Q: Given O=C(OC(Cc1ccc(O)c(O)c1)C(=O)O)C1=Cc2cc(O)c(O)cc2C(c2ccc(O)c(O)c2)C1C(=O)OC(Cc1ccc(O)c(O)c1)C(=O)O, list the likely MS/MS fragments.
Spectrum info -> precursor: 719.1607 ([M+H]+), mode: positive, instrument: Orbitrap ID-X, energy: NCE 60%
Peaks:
- large: 111.0435 [C6H7O2+]	139.0385	221.0595 [C15H9O2+]	249.0543 [C16H9O3+]	295.0600 [C17H11O5+]
- medium: 93.0332 [C6H5O+]	135.0436 [C8H7O2+]	267.0648 [C16H11O4+]	285.0758 [C16H13O5+]
